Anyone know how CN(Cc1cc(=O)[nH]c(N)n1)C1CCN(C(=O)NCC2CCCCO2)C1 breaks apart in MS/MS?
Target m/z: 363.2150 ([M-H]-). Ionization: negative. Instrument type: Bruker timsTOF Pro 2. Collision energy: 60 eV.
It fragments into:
180.114 100
222.137 20
123.044 9
123.041 6
135.046 6
83.027 6
65.015 5
95.028 3
107.043 2
